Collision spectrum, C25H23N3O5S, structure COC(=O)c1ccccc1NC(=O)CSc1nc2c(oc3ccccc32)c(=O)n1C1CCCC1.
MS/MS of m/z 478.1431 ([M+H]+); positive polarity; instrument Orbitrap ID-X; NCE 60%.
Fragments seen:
+++ > 30 %: 172.0394 [C10H6NO2+], 190.0500 [C10H8NO3+], 231.0225 [C11H7N2O2S+]
++ 5–30 %: 120.0444 [C7H6NO+], 201.9959 [C10H4NO2S+], 259.0173 [C12H7N2O3S+]
+ ≤ 5 %: 316.0540 [C18H10N3OS+]
